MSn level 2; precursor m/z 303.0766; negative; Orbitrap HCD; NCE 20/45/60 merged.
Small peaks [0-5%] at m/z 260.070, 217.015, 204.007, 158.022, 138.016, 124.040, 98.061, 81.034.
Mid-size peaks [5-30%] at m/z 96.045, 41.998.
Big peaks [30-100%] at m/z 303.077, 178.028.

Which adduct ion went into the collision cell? [M-H]-. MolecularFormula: C13H12F4N2O2. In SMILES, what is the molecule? O=C1CCCC(C(=O)Nc2ccc(F)c(C(F)(F)F)c2)N1.
